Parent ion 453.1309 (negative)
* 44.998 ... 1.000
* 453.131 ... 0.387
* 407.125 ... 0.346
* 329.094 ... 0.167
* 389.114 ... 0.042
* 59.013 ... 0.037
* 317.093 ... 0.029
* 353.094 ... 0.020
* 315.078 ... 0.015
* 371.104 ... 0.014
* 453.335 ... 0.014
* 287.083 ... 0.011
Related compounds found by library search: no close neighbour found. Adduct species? [M+HCOO]-. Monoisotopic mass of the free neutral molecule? 408.1340. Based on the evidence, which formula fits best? C21H25ClO6. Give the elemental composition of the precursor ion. C22H26ClO8-. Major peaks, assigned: 407.125 C21H24ClO6-, 389.114 C21H22ClO5-, 329.094 C19H18ClO3-, 59.013 C2H3O2-. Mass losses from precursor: CH2O2 (formic acid from the adduct) to 407.125. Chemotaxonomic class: Carbohydrates and carbohydrate conjugates. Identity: Dapagliflozin. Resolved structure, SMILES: CCOc1ccc(Cc2cc(C3OC(CO)C(O)C(O)C3O)ccc2Cl)cc1. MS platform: Orbitrap ID-X, MSn scans merged into one pseudo-MS2. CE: merged NCE 15/20/40/60.
